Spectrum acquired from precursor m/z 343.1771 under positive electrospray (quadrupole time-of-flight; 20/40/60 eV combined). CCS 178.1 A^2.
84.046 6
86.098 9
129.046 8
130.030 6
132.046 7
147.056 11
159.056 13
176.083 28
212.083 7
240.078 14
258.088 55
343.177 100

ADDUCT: [M+H]+
CANDIDATE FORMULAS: C13H25F3N4OS (-0.9 ppm), C18H22N4O3 (+1.8 ppm), C18H25ClF2N2 (+7.0 ppm); 48 CHNOPSFCl formulas within 10 ppm
FORMULA: C18H22N4O3
SMILES: O=C(NCc1nc2ccccc2c(=O)[nH]1)C1CC(=O)N(CC(C)C)C1
